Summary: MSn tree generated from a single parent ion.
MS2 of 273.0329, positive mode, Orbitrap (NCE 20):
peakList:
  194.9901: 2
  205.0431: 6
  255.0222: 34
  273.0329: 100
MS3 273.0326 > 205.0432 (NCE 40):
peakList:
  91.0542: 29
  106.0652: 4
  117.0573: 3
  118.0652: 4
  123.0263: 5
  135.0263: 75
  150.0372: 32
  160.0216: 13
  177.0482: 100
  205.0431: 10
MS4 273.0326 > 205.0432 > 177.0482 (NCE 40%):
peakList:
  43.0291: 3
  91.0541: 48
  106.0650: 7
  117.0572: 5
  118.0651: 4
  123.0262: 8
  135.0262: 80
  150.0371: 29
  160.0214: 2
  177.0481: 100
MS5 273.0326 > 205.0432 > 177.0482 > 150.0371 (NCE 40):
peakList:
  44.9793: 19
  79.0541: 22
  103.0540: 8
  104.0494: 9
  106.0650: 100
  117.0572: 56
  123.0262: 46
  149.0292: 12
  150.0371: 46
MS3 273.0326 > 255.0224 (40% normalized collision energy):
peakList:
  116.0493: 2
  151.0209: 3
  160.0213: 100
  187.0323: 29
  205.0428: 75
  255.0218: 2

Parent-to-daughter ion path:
C13H9N2O3S+ -(H2O)-> C13H7N2O2S+
What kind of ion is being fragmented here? [M+H]+
Anyone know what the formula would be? C13H8N2O3S
SMILES: O=C(O)c1cnc2scc(-c3ccccc3)n2c1=O
